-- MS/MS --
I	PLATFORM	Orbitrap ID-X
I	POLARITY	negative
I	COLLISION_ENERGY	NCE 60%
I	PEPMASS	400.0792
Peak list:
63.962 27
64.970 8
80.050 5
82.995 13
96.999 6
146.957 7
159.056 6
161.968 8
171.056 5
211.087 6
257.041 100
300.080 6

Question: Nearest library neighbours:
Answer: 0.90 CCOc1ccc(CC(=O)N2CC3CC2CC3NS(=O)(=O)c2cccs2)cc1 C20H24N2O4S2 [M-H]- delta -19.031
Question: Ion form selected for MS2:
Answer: [M-H]-
Question: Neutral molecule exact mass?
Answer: 401.0868
Question: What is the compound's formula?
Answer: C19H19N3O3S2
Question: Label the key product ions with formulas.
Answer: 257.041 C10H13N2O2S2-, 82.995 C4H3S-, 63.962 O2S-
Question: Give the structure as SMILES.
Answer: O=C(c1ccc2cc[nH]c2c1)N1CC2CC1CC2NS(=O)(=O)c1cccs1
